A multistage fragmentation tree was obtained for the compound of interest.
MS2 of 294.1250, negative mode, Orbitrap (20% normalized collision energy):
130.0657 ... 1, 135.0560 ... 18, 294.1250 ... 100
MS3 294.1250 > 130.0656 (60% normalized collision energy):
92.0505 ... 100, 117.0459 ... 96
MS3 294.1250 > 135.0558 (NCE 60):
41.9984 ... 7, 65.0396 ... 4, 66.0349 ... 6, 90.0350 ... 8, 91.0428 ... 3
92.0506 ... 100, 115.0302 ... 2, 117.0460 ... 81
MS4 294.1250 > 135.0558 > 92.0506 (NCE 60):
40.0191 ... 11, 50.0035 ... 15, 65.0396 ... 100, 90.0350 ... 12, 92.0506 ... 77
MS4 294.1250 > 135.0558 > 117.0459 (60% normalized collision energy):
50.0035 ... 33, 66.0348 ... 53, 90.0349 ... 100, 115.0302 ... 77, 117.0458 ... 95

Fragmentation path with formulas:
C17H16N3O2- -(C8H8N2O2)-> C9H8N-
C17H16N3O2- -(C10H9NO)-> C7H7N2O- -(CHNO)-> C6H6N-
C17H16N3O2- -(C10H9NO)-> C7H7N2O- -(H2O)-> C7H5N2-
Which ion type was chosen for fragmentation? [M-H]-
Elemental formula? C17H17N3O2
Suggested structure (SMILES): NC(=O)c1ccc(NC(=O)C2Cc3ccccc3CN2)cc1
Annotated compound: N-(4-carbamoylphenyl)-1,2,3,4-tetrahydroisoquinoline-3-carboxamide
